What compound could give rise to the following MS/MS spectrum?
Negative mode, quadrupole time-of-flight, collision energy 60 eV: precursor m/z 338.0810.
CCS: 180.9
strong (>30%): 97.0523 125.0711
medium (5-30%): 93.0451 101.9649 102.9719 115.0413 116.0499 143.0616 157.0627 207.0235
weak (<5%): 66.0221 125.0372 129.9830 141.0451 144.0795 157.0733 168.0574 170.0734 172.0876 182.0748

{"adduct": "[M-H]-", "neutral_mass": "339.0889", "precursor_ion": "C14H16N3O5S-", "fragments": "125.0711 C6H9N2O-, 116.0499 C8H6N-, 93.0451 C5H5N2-", "formula": "C14H17N3O5S", "rdbe": "8", "groups": "carboxylic acid, methoxy, aniline nitrogen, sulfonamide, benzene ring, pyrazole", "smiles": "COCCn1cc(S(=O)(=O)N(C)c2ccccc2C(=O)O)cn1"}
